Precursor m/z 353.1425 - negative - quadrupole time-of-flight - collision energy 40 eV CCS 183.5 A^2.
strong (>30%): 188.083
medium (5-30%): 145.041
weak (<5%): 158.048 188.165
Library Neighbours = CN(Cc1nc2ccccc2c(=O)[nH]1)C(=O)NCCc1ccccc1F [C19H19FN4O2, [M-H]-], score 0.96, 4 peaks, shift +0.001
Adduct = [M-H]-
Formula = C19H19FN4O2
Precursor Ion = C19H18FN4O2-
Fragments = 188.083 C10H10N3O-; 145.041 C8H5N2O-
Smiles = CN(Cc1nc2ccccc2c(=O)[nH]1)C(=O)NCCc1ccc(F)cc1
Name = 1-[2-(4-fluorophenyl)ethyl]-3-methyl-3-[(4-oxo-3,4-dihydroquinazolin-2-yl)methyl]urea
